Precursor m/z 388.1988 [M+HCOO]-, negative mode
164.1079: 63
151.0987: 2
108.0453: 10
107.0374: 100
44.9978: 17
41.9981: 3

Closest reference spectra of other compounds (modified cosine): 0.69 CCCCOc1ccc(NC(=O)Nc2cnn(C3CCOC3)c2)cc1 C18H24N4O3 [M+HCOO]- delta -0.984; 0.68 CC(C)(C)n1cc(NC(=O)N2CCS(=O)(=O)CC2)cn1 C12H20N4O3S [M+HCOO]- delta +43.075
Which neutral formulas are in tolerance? C18H25N5O2 (-0.7 ppm), C15H29ClF3N3 (+1.1 ppm), C15H31F2NO3S (+3.9 ppm); 14 CHNOPSFCl formulas within 5 ppm
Anyone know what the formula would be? C18H25N5O2
Are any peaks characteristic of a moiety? 41.9981 = cyanate
Assigned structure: Cc1nc2n(n1)CC(NC(=O)Nc1cccc(OCC(C)C)c1)CC2
MS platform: Orbitrap ID-X
Which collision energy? NCE 60
